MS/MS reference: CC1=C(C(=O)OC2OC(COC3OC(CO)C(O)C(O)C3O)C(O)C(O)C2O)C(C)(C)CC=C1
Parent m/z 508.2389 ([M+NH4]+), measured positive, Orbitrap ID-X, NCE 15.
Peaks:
Dominant [above 30% of base peak]: 145.0498 149.0964 163.0605 167.1071. Intermediate [5-30%]: 85.0285 127.0391 289.0927 325.1136.
